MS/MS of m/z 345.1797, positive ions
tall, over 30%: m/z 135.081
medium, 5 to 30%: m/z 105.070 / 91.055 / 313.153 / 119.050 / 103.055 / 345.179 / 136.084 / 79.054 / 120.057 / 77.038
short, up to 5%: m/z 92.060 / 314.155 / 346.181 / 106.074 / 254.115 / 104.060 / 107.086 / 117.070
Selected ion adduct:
[M+H]+
What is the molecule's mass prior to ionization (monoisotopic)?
344.1712
Possible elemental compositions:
C19H24N2O4 (-3.4 ppm), C17H23F3N2O2 (+3.7 ppm), C13H30FN2O3PS (+7.4 ppm); 47 CHNOPSFCl formulas within 10 ppm
Best-fit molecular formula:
C17H23F3N2O2
Which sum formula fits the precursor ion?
C17H24F3N2O2+
Which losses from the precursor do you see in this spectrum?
CH4O (methanol) to 313.153
Any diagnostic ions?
91.055 = benzyl/tropylium; 77.038 = phenyl
Substructures:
amide; methoxy; tertiary amine; benzene ring; piperidine; trifluoromethyl
Inferred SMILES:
COCc1ccc(CN2CC(NC(C)=O)CCC2C(F)(F)F)cc1
Which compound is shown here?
N-(1-{[4-(methoxymethyl)phenyl]methyl}-6-(trifluoromethyl)piperidin-3-yl)acetamide
Which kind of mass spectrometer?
Bruker timsTOF Pro 2
Which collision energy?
stepped 20/40/60 eV
Collision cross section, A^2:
175.0
